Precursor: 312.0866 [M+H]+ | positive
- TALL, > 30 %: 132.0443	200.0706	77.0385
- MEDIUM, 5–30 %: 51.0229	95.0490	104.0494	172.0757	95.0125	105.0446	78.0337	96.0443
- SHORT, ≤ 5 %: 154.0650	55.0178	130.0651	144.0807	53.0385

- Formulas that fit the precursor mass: C17H13NO5 (-0.2 ppm), C9H14F5NO5 (+0.4 ppm), C18H14FNOS (+4.2 ppm); 29 CHNOPSFCl formulas within 5 ppm
- Best-fit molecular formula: C17H13NO5
- Formula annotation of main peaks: 200.0706 C12H10NO2+; 172.0757 C11H10NO+; 154.0650 C11H8N+; 132.0443 C8H6NO+; 104.0494 C7H6N+; 95.0125 C5H3O2+; 77.0385 C6H5+; 51.0229 C4H3+
- Peaks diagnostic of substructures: 77.0385 = phenyl
- Index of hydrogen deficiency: 12
- Elucidated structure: O=C(Nc1ccccc1COC(=O)c1ccco1)c1ccco1
- Which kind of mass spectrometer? Orbitrap ID-X, MSn scans merged into one pseudo-MS2
- Which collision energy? merged NCE 20/30/40/60
